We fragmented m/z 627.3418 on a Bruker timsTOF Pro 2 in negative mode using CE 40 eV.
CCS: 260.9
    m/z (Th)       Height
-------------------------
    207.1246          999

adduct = [2M-H]-
formula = C17H22N4O2
fragments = 207.1246 C10H15N4O-
smiles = O=C(Cn1ccnn1)N(Cc1ccc(O)cc1)C1CCCCC1
